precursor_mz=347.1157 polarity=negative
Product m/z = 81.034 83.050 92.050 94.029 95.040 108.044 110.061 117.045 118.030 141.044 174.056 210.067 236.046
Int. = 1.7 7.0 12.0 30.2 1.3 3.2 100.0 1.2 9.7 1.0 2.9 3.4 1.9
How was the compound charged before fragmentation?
[M-H]-
Chemical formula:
C19H16N4O3
Parent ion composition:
C19H15N4O3-
For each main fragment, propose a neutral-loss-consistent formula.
110.061 C6H8NO-, 94.029 C5H4NO-, 92.050 C6H6N-
SMILES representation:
CN(Cc1ccco1)C(=O)Nc1ccc(Oc2cccc(C#N)c2)nc1
MS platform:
Bruker timsTOF Pro 2
Which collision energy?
40 eV
Collision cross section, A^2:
192.3
